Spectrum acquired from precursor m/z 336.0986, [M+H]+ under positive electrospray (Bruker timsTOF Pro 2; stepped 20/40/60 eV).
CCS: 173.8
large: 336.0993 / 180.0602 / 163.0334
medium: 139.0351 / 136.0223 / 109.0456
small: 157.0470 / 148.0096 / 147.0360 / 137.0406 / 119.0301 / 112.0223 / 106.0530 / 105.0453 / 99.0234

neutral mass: 335.0904
formula: C16H15F2N3OS
fragments: 139.0351 C8H5F2+
groups: alcohol, benzene ring, thiophene, pyrimidine, aryl fluoride
smiles: Cc1nc(NC(CO)c2ccc(F)cc2F)c2c(C)csc2n1
